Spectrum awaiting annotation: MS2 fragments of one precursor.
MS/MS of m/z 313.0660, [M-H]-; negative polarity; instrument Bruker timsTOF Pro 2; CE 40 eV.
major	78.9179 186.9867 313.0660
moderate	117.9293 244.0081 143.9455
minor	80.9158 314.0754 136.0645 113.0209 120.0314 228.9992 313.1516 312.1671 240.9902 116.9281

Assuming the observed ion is [M-H]-, M is 313.0660 + 1.0073 = 314.0733 Da.
Allowing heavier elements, C12H19BrN4O fits at -3.0 ppm (RDBE 5).
Main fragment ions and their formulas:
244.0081 C8H11BrN3O-, loss of C4H7N
186.9867 C6H8BrN2-, loss of C6H10N2O
78.9179 Br-, loss of C12H18N4O; bromide
Rough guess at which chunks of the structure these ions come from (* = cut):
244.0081 *N(C)C(=O)c1[nH]nc(C(C)C)c1Br
186.9867 *c1[nH]nc(C(C)C)c1Br
We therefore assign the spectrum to CC(C)c1n[nH]c(C(=O)N(C)C2CCNC2)c1Br, a compound of formula C12H19BrN4O.
